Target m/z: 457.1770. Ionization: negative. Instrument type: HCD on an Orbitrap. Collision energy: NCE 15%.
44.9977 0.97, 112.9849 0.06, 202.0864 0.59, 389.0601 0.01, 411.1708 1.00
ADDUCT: [M+HCOO]-
CANDIDATE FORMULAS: C26H24N2O3 (+0.3 ppm), C14H24F4N8S (+1.7 ppm), C16H25FN8O2S (-4.2 ppm), C18H28F4N2O2S (-4.8 ppm), C17H31Cl2FN4O2 (-4.9 ppm); 65 CHNOPSFCl formulas within 5 ppm
FORMULA: C26H24N2O3
SMILES: O=C1OC2(CCN(C(=O)NC(c3ccccc3)c3ccccc3)CC2)c2ccccc21
